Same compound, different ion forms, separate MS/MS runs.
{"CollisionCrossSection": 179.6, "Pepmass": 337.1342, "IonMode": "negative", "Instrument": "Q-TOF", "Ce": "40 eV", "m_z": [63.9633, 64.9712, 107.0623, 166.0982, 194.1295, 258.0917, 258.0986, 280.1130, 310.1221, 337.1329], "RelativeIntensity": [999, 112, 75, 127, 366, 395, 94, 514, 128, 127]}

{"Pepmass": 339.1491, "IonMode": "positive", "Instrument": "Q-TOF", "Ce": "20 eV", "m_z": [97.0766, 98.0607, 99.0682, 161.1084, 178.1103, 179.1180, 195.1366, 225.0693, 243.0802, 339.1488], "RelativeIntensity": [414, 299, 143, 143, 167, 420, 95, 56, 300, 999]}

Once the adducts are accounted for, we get 338.1415 from 337.1342 as [M-H]-; 338.1418 from 339.1491 as [M+H]+.
Candidate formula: C15H22N4O3S
Which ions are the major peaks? from the [M-H]- precursor, 310.1221 C14H20N3O3S-, 280.1130 C13H18N3O2S-, 258.0917 C10H16N3O3S-, 194.1295 C10H16N3O-, 63.9633 O2S-
Canonical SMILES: CCn1cc(C2OCCCC2NS(=O)(=O)CC2(C#N)CC2)cn1
